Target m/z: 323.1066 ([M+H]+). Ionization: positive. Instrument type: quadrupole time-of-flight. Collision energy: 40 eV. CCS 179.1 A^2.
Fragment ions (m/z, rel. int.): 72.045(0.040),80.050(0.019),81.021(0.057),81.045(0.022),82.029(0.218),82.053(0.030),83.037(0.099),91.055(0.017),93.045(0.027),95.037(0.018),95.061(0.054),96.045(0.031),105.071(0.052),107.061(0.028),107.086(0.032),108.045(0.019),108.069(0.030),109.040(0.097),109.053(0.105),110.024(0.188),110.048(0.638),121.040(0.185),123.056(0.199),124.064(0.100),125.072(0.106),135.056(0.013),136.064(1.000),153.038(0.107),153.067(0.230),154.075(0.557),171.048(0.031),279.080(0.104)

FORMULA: C15H18N2O4S
GROUPS: alcohol, aniline nitrogen, sulfonamide, benzene ring, pyridine
NAME: N-[1-(2-hydroxyethyl)-6-oxo-1,6-dihydropyridin-3-yl]-3,4-dimethylbenzene-1-sulfonamide
SMILES: Cc1ccc(S(=O)(=O)Nc2ccc(=O)n(CCO)c2)cc1C
